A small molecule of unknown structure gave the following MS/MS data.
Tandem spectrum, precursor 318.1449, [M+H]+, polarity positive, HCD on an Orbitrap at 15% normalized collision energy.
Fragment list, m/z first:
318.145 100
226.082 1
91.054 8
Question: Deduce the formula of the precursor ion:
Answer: C16H20N3O4+
Question: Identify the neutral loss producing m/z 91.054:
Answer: C9H13N3O4
Question: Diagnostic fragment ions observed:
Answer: 91.054 = benzyl/tropylium
Question: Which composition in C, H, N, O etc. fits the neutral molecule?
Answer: C16H19N3O4
Question: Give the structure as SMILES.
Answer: C1CC2(CCN1Cc1ccccc1)NC(=O)N(CC(=O)O)C2=O
